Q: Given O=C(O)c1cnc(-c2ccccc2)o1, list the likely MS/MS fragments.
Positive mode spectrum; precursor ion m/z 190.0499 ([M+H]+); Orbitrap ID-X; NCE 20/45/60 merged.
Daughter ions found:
**INTENSE [>30%]** 91.054, 190.050 [C10H8NO3+]
**MODERATE [5-30%]** 95.049, 105.033, 146.060 [C9H8NO+]
**FAINT [<5%]** 65.038, 104.049, 117.057 [C8H7N+]
